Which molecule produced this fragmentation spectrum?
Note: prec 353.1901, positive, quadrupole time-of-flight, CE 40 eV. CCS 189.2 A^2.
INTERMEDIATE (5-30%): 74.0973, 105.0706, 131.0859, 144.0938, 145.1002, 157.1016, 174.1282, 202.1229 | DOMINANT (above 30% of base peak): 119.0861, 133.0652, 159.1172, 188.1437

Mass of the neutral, [M+H]+ basis: 353.1901 - 1.0073 = 352.1828 Da
Of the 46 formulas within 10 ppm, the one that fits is C18H28N2O3S (+2.2 ppm, RDBE 6).
With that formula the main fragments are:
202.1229 C13H16NO+, loss of C5H13NO2S
188.1437 C13H18N+, loss of C5H11NO3S
174.1282 C12H16N+, loss of C6H13NO3S
159.1172 C12H15+, loss of C6H14N2O3S
144.0938 C11H12+, loss of C7H17N2O3S
131.0859 C10H11+, loss of C8H18N2O3S
119.0861 C9H11+, loss of C9H18N2O3S
105.0706 C8H9+, loss of C10H20N2O3S
74.0973 C4H12N+, loss of C14H17NO3S
Cleavage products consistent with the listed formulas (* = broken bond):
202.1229 *C(=O)N1CCC(c2ccc(C)cc2C)C1
174.1282 *N1CCC(c2ccc(C)cc2C)C1
159.1172 *CCC(C*)c1ccc(C)cc1C
119.0861 *C(*)c1ccc(C)cc1C
Pretty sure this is CCN(CC)S(=O)(=O)CC(=O)N1CCC(c2ccc(C)cc2C)C1 - formula checks out as C18H28N2O3S.
